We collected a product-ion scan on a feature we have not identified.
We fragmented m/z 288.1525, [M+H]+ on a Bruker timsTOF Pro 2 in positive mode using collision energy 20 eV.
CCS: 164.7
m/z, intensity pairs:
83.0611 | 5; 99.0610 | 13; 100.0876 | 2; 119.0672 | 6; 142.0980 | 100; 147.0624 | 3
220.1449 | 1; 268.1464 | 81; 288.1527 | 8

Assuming [M+H]+, subtracting the adduct gives 288.1525 - 1.0073 = 287.1452 Da for the neutral.
15 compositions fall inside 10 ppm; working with C13H19F2N3O2 (+2.4 ppm; RDBE 5).
Major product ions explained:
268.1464 C13H19FN3O2+, loss of hydrogen fluoride (FH)
147.0624 C7H9F2O+, loss of C6H11N3O
142.0980 C6H12N3O+, loss of C7H8F2O
119.0672 C6H9F2+, loss of C7H11N3O2
99.0610 C6H8F+, loss of C7H12FN3O2
83.0611 C4H7N2+, loss of C9H13F2NO2
Parts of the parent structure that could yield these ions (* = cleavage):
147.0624 *C(=O)C1CCCC(F)(F)C1
142.0980 *N(C)CCc1noc(C)n1
119.0672 *C1CCCC(F)(F)C1
The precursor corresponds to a C13H19F2N3O2 species with structure Cc1nc(CCN(C)C(=O)C2CCCC(F)(F)C2)no1.
